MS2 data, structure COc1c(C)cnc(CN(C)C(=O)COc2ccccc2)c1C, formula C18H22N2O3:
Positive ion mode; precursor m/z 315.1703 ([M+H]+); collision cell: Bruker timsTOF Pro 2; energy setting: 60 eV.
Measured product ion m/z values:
abundant [30-100%]: 77.039 91.055 93.070 120.081 136.076
less abundant [5-30%]: 79.055 108.081 122.096 148.076 150.092 163.087 179.119
